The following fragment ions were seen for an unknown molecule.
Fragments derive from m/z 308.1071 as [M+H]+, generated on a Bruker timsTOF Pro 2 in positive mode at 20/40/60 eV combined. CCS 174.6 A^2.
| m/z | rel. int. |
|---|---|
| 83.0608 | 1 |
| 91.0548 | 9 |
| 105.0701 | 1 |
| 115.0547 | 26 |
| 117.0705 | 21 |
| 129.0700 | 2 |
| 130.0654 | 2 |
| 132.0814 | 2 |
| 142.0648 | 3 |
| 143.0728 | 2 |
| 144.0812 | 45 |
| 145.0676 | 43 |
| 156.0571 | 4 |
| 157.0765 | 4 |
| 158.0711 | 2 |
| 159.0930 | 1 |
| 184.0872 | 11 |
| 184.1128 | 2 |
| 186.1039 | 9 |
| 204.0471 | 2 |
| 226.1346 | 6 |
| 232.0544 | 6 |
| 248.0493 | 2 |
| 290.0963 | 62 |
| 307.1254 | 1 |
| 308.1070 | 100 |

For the [M+H]+ case the neutral comes to 308.1071 - 1.0073 = 307.0998 Da.
10 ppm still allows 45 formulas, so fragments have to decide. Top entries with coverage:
C9H12F3N7O2 -2.1 ppm, 96%
C14H17N3O3S +2.5 ppm, 100%
C19H14FNO2 -3.4 ppm, 94%
C8H18N7O2PS +5.8 ppm, 97%
Best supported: C14H17N3O3S, mass error +2.5 ppm, RDBE 8.
Here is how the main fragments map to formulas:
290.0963 C14H16N3O2S+, loss of water (H2O)
232.0544 C11H10N3OS+, loss of C3H8O2
186.1039 C11H12N3+, loss of C3H6O3S
184.0872 C11H10N3+, loss of C3H8O3S
117.0705 C9H9+, loss of C5H9N3O3S
115.0547 C9H7+, loss of C5H11N3O3S
91.0548 C7H7+, loss of C7H11N3O3S; benzyl/tropylium
Bond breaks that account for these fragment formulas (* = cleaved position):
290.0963 *CCCS(=O)(=O)c1nc(-c2ccc3c(c2)CCC3)n[nH]1
186.1039 *c1nc(-c2ccc3c(c2)CCC3)n[nH]1
184.0872 *c1nc(-c2ccc3c(c2)CCC3)n[nH]1
117.0705 *c1ccc2c(c1)CCC2
Everything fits O=S(=O)(CCCO)c1nc(-c2ccc3c(c2)CCC3)n[nH]1, a C14H17N3O3S molecule.
